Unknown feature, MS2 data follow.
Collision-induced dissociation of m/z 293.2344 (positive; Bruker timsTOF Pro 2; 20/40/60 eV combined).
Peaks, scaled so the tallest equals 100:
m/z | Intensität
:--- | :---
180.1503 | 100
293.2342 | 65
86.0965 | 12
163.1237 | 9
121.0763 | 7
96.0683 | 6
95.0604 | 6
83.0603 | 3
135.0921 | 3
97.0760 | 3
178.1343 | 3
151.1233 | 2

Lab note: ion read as [M+H]+, so M = 293.2344 - 1.0073 = 292.2271 Da.
Mass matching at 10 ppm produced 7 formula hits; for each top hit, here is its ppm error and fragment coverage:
C13H29FN4O2 -1.1 ppm, 8%
C16H28N4O +2.8 ppm, 100%
C14H33N2O2P -2.9 ppm, 8%
C15H33ClN2O -3.5 ppm, 8%
C9H25FN10 +8.1 ppm, 17%
We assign C16H28N4O, which fits the MS/MS peaks best (+2.8 ppm; RDBE = 5).
The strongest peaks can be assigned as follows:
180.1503 C10H18N3+, loss of C6H11NO
163.1237 C10H15N2+, loss of C6H14N2O
121.0763 C7H9N2+, loss of C9H20N2O
96.0683 C5H8N2+, loss of C11H21N2O
95.0604 C5H7N2+, loss of C11H22N2O
86.0965 C5H12N+, loss of C11H17N3O; leucine/isoleucine immonium
83.0603 C4H7N2+, loss of C12H22N2O
Substructures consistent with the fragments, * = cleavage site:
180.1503 *N1CCCC(Cc2nccn2C)C1
163.1237 *CCCC(C*)Cc1nccn1C
96.0683 *Cc1nccn1C
95.0604 *Cc1nccn1C
Verdict: CCC(C)C(N)C(=O)N1CCCC(Cc2nccn2C)C1 (formula C16H28N4O).
